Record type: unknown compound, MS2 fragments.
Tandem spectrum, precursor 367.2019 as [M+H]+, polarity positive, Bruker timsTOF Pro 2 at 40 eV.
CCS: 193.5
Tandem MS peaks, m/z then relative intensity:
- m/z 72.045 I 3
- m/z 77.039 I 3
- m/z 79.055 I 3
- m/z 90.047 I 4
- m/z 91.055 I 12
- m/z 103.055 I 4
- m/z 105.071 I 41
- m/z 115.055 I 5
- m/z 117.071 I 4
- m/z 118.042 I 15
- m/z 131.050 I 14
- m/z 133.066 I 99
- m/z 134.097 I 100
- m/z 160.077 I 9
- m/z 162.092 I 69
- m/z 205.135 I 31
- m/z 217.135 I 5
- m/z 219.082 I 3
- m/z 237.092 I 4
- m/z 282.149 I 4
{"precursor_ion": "C22H27N2O3+", "formula": "C22H26N2O3", "rdbe": "11", "smiles": "CCN(Cc1ccc(C(=O)N(C)C)cc1)C(=O)C1OCCc2ccccc21", "name": "N-{[4-(dimethylcarbamoyl)phenyl]methyl}-N-ethyl-3,4-dihydro-1H-2-benzopyran-1-carboxamide"}
